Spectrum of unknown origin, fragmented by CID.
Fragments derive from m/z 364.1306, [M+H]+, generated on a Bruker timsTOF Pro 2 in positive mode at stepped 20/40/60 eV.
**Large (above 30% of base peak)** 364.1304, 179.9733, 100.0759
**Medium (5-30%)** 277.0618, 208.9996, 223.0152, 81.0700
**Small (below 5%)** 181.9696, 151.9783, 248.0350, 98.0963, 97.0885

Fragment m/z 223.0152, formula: C7H6F3N2OS+
Precursor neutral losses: C4H9NO (morpholine) to 277.0618
Diagnostic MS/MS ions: 100.0759 = methylene-morpholinium
Which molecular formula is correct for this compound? C15H20F3N3O2S
Deduced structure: C1COCCN1CC1CCCN(C(=O)c2csc(C(F)(F)F)n2)C1
